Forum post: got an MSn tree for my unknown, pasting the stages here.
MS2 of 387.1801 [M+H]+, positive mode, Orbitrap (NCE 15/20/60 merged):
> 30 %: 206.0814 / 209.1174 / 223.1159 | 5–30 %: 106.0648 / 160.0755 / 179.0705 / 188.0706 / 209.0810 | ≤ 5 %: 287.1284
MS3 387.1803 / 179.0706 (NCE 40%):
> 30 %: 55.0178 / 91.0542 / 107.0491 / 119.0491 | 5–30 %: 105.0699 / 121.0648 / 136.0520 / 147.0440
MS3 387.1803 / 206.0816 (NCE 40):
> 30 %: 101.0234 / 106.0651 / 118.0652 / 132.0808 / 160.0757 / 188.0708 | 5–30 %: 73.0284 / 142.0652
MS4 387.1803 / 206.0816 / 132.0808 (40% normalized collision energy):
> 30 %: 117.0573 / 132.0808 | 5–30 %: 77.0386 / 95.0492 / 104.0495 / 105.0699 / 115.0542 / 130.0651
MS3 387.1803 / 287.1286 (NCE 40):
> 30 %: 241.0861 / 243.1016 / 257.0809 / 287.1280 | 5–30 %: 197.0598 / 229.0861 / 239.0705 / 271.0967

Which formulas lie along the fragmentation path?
C22H27O6+, minus C12H16O3 gives C10H11O3+
C22H27O6+, minus C5H8O2 gives C17H19O4+
1. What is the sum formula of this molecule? C22H26O6
2. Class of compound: Phenylpropanoids and polyketides > Cinnamaldehydes
3. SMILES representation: COc1cc(C=CC=O)ccc1OC(C)Cc1cc(OC)c(OC)c(OC)c1
